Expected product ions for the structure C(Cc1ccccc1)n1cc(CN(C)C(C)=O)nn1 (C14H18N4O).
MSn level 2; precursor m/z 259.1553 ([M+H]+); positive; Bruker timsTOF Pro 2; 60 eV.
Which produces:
mz,intensity,formula
65.039,4,
77.039,21,C6H5+
79.055,8,C6H7+
91.055,100,C7H7+
103.055,18,C8H7+
105.070,11,C8H9+
115.055,7,
127.055,2,
128.063,5,
